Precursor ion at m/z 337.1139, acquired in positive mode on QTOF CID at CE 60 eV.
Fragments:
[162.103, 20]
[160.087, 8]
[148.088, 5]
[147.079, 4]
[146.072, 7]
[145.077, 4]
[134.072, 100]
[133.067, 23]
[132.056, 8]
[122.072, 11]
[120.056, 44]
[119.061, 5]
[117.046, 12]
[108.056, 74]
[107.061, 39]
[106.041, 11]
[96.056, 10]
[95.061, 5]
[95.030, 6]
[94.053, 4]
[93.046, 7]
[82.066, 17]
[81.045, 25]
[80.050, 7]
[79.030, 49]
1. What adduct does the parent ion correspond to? [M+H]+
2. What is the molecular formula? C15H17FN4O2S
3. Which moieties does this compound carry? sulfonamide; benzene ring; piperidine; aryl fluoride
4. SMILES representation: O=S(=O)(NC1CCCN(c2cnccn2)C1)c1cccc(F)c1
